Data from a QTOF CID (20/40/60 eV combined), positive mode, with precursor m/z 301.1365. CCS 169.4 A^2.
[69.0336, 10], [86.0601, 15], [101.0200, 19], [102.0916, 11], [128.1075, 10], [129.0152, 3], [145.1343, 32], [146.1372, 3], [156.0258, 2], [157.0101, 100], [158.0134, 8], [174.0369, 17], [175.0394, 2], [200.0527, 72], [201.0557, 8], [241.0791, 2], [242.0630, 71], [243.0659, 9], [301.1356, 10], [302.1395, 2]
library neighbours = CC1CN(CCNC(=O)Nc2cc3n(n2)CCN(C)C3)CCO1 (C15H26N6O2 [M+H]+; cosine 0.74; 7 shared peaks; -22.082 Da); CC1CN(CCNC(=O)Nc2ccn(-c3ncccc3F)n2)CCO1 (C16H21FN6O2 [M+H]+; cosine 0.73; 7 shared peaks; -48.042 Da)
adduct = [M+H]+
neutral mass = 300.1285
formula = C14H18F2N2O3
fragments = 242.0630 C11H10F2NO3+, 200.0527 C9H8F2NO2+, 174.0369 C7H6F2NO2+, 157.0101 C7H3F2O2+, 145.1343 C7H17N2O+, 102.0916 C5H12NO+, 101.0200 C5H3F2+, 86.0601 C4H8NO+
groups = amide; phenol; benzene ring; aryl fluoride
smiles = CC(C)NC(=O)CC(C)NC(=O)c1c(O)cc(F)cc1F
